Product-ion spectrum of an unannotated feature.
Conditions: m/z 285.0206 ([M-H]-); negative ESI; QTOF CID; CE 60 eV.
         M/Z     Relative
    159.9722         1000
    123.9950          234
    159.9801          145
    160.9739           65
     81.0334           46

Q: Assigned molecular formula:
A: C12H12Cl2N2O2
Q: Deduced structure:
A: O=C1CCCC(C(=O)Nc2ccc(Cl)c(Cl)c2)N1
Q: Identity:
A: (2R)-N-(3,4-dichlorophenyl)-6-oxopiperidine-2-carboxamide
